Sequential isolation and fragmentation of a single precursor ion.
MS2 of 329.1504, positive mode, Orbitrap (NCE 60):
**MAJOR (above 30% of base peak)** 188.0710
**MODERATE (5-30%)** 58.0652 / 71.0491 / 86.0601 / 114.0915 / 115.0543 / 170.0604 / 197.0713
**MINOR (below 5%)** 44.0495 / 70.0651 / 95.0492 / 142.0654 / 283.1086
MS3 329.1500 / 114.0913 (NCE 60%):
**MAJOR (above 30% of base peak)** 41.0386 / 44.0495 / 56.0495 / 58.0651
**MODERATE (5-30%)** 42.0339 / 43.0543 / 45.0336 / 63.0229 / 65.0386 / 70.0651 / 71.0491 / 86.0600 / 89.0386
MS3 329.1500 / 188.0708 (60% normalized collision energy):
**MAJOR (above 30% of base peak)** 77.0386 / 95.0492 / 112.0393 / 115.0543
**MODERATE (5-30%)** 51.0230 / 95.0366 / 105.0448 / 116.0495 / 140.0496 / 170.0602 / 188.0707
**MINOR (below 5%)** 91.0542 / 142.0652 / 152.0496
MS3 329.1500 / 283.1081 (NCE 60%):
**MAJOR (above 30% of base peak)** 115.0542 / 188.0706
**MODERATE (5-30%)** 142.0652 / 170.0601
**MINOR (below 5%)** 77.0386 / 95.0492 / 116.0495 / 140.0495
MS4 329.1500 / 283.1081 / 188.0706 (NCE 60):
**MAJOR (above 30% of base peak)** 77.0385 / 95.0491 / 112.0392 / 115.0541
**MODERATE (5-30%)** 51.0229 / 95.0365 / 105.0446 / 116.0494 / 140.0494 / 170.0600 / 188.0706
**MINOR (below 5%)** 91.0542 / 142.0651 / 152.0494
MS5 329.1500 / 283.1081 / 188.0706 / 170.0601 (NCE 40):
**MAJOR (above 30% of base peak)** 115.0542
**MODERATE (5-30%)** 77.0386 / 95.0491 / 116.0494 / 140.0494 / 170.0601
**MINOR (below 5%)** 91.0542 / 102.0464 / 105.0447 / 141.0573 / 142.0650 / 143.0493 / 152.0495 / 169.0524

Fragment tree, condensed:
C18H21N2O4+, minus C12H9NO3 gives C6H12NO+
C18H21N2O4+, minus C7H11NO2 gives C11H10NO2+
C18H21N2O4+, minus C2H6O gives C16H15N2O3+, minus C5H5NO gives C11H10NO2+, minus H2O gives C11H8NO+
- So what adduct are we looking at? [M+H]+
- Predicted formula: C18H20N2O4
- Structure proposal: O=C(c1cc(Oc2ccccc2)ccn1)N1CCOCC1CCO
